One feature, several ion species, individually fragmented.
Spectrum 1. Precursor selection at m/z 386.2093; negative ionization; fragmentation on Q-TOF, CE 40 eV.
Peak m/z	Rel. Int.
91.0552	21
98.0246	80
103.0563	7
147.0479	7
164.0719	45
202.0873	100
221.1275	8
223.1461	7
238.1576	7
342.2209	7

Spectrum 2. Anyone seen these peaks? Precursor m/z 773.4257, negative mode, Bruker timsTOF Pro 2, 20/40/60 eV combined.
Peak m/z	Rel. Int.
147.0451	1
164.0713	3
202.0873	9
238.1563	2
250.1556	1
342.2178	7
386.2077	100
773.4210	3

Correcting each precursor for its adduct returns 387.2166 from 386.2093 as [M-H]-; 387.2165 from 773.4257 as [2M-H]-.
Q: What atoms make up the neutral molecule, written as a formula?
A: C21H29N3O4
Q: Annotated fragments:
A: from the [M-H]- precursor, 202.0873 C12H12NO2-, 164.0719 C9H10NO2-, 147.0479 C9H7O2-, 98.0246 C4H4NO2-, 91.0552 C7H7-
Q: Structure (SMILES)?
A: CCN1CCCC1CN1CC(C(=O)NC(Cc2ccccc2)C(=O)O)CC1=O
Q: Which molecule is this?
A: (2S)-2-({1-[(1-ethylpyrrolidin-2-yl)methyl]-5-oxopyrrolidin-3-yl}formamido)-3-phenylpropanoic acid
